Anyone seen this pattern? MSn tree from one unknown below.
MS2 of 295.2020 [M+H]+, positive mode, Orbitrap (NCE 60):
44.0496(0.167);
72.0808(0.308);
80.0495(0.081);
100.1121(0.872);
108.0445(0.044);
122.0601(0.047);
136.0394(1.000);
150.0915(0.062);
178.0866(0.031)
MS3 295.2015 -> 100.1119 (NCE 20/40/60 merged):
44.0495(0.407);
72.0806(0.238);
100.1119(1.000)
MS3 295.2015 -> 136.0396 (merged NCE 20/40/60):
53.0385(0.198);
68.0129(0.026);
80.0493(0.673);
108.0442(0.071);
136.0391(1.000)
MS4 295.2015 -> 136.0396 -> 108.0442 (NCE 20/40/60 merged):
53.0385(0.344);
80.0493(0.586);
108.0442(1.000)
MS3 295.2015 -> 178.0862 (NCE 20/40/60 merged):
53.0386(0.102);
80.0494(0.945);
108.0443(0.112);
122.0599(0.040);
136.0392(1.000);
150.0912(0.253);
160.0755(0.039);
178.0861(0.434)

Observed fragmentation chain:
C16H27N2O3+ -(C10H13NO3)-> C6H14N+
C16H27N2O3+ -(C9H21NO)-> C7H6NO2+ -(CO)-> C6H6NO+
C16H27N2O3+ -(C6H15NO)-> C10H12NO2+
formula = C16H26N2O3
class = Benzoic acids and derivatives
name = Propoxycaine
smiles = Nc1ccc(C(=O)OCCN(CC)CC)c(OCCC)c1
